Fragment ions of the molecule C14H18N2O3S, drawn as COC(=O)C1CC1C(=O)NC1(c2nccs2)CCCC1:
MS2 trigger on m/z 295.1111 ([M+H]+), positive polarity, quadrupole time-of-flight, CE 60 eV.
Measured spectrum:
* m/z = 67.0547, rel = 19, assignment = C5H7+
* m/z = 86.0063, rel = 100, assignment = C3H4NS+
* m/z = 98.0064, rel = 22, assignment = C4H4NS+
* m/z = 123.0144, rel = 14, assignment = C6H5NS+
* m/z = 124.0223, rel = 21, assignment = C6H6NS+
* m/z = 136.0222, rel = 12, assignment = C7H6NS+
* m/z = 150.0380, rel = 14, assignment = C8H8NS+
* m/z = 152.0536, rel = 34, assignment = C8H10NS+
